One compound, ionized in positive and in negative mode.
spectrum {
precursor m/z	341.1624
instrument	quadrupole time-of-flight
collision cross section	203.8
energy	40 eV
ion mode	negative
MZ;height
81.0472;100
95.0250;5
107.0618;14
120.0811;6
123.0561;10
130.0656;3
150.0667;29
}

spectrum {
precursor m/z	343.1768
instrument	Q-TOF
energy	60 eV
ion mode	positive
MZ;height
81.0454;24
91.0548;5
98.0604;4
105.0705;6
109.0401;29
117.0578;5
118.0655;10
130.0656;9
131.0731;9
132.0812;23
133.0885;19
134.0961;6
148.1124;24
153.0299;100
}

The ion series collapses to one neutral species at 342.1697 from 341.1624 as [M-H]-; 342.1695 from 343.1768 as [M+H]+.
Which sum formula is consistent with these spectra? C18H22N4O3
Dominant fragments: from the [M-H]- precursor, 150.0667 C7H8N3O-; 130.0656 C9H8N-; 120.0811 C8H10N-; 95.0250 C4H3N2O-; 81.0472 C4H5N2-
Write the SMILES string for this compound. Cc1ccc(N2CCN(C(=O)c3cc(C(=O)O)nn3C)CC2)c(C)c1
